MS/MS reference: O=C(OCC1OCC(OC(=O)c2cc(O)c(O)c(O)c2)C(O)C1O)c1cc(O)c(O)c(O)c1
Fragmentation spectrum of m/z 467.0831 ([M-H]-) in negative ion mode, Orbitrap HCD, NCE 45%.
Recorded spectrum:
**>30%** 125.0242 [C6H5O3-], 169.0142 [C7H5O5-], 315.0715 [C13H15O9-]
**5-30%** 123.0085 [C6H3O3-], 124.0164 [C6H4O3-], 151.0035 [C7H3O4-], 168.0064 [C7H4O5-], 211.0248 [C9H7O6-], 297.0609 [C13H13O8-]
**<5%** 107.0138 [C6H3O2-], 139.0037 [C6H3O4-], 140.0113 [C6H4O4-], 141.0192 [C6H5O4-], 285.1132, 467.0847 [C20H19O13-]
